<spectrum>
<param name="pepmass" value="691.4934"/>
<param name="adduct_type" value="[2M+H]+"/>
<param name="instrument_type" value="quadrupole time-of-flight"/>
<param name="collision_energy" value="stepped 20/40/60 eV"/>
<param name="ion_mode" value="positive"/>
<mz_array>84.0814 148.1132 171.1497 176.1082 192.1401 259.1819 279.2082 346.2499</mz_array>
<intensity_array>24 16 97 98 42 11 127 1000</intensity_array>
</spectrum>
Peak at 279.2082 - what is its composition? C16H27N2O2+. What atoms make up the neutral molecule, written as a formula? C20H31N3O2. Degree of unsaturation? 7. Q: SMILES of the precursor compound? CC1CN(C(=O)C2CCC(n3cccc3)CC2)CC1N1CCOCC1.
